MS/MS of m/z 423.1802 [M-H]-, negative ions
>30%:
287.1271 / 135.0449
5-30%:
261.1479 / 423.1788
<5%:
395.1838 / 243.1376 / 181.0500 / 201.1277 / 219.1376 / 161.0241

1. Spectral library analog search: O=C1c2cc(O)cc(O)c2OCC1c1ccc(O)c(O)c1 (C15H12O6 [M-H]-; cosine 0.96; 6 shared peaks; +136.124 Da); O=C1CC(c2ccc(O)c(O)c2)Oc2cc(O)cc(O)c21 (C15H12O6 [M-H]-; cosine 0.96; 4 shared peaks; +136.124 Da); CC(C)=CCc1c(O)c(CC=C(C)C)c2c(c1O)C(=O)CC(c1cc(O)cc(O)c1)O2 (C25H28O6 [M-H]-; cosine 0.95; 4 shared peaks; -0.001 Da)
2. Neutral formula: C25H28O6
3. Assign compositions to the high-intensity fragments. 395.1838 C24H27O5-, 287.1271 C17H19O4-, 261.1479 C16H21O3-, 135.0449 C8H7O2-
4. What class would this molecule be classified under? Phenylpropanoids and polyketides > Flavonoids > Flavans
5. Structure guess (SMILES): c1c(C2CC(=O)c3c(cc(O)c(CC=C(C)CCC=C(C)C)c3O)O2)ccc(O)c1O
6. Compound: Nymphaeol a
7. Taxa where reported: Paulownia tomentosa, Schizolaena hystrix and 2 more
8. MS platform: Orbitrap ID-X
9. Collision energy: 30% (normalized)
